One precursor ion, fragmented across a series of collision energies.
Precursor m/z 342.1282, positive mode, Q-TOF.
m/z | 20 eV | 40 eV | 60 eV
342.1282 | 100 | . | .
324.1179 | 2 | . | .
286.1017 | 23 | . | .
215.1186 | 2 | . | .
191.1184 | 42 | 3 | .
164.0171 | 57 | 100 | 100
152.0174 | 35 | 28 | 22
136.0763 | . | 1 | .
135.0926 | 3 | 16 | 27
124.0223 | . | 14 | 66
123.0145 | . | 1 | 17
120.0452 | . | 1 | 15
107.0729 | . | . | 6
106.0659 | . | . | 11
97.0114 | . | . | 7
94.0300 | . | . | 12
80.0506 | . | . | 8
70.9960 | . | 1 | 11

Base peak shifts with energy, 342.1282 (C18H20N3O2S+) first, then 164.0171 (C8H6NOS+) at the top of the ramp.
{"adduct": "[M+H]+", "fragments": "286.1017 C15H16N3OS+, 191.1184 C11H15N2O+, 164.0171 C8H6NOS+, 152.0174 C7H6NOS+, 135.0926 C8H11N2+, 124.0223 C6H6NS+, 123.0145 C6H5NS+, 106.0659 C7H8N+", "formula": "C18H19N3O2S", "name": "N-[3-({[2-(furan-2-yl)-1,3-thiazol-5-yl]methyl}amino)-4-methylphenyl]propanamide", "smiles": "CCC(=O)Nc1ccc(C)c(NCc2cnc(-c3ccco3)s2)c1"}
